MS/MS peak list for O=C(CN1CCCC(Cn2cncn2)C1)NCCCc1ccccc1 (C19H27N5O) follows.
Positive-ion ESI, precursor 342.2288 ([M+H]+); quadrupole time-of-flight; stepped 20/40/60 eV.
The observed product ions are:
major (>30%): m/z 179.130 / 342.230
moderate (5-30%): m/z 110.097 / 136.087 / 273.196
minor (<5%): m/z 219.150 / 148.113 / 67.054
CCS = 181.7
